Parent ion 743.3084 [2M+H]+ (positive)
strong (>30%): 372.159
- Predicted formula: C19H22ClN5O
- Assign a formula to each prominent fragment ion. 372.159 C19H23ClN5O+
- Which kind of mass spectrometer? Bruker timsTOF Pro 2
- Which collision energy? 20 eV
- Collision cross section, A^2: 293.4
